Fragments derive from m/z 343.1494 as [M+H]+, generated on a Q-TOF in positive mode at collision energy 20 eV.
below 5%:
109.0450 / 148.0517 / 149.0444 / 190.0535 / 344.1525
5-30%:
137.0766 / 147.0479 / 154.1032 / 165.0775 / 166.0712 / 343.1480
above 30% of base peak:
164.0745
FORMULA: C16H23FN2O3S
SMILES: CC(Cc1ccc(F)cc1)NC(=O)NCC1CCS(=O)(=O)CC1
